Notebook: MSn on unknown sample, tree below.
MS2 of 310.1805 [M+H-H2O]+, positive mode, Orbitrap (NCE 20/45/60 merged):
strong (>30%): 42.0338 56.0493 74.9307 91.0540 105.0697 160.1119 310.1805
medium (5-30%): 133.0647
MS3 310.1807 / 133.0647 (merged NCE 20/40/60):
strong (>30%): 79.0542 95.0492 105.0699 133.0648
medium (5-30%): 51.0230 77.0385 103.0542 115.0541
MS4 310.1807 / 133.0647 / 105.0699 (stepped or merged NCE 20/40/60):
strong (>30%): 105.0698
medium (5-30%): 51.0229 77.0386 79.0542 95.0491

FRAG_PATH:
C20H24NO2+, minus C11H15NO gives C9H9O+, minus CO gives C8H9+
Question: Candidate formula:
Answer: C20H25NO3
Question: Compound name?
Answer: Traxoprodil
Question: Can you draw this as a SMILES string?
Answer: CC(C(O)c1ccc(O)cc1)N1CCC(O)(c2ccccc2)CC1
